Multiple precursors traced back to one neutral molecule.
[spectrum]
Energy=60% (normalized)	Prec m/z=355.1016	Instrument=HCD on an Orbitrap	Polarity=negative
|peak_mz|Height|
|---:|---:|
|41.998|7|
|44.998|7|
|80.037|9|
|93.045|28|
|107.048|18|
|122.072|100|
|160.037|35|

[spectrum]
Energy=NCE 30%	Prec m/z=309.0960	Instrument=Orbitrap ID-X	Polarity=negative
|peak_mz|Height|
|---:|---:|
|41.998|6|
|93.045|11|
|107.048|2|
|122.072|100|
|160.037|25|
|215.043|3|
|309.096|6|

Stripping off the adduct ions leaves 310.1034 from 355.1016 as [M+HCOO]-; 310.1033 from 309.0960 as [M-H]-.
Identify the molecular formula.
C14H13F3N4O
Can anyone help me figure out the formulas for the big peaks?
from the [M+HCOO]- precursor, 160.037 C7H5F3N-, 122.072 C6H8N3-, 107.048 C5H5N3-, 93.045 C5H5N2-, 80.037 C4H4N2-
Write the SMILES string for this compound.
O=C(Nc1ccccc1C(F)(F)F)N1CCc2nc[nH]c2C1
Any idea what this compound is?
N-[2-(TRIFLUOROMETHYL)PHENYL]-1H,4H,5H,6H,7H-IMIDAZO[4,5-C]PYRIDINE-5-CARBOXAMIDE
